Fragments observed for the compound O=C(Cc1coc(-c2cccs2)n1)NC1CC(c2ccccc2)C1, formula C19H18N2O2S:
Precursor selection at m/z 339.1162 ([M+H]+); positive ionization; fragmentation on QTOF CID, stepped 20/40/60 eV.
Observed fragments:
339.1168 : 99 (C19H19N2O2S+); 209.0394 : 27
192.0128 : 20 (C9H6NO2S+); 131.0867 : 100 (C10H11+)
129.0707 : 15 (C10H9+); 116.0629 : 20 (C9H8+)
109.0116 : 31; 91.0551 : 72 (C7H7+)
Ion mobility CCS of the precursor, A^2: 189.3
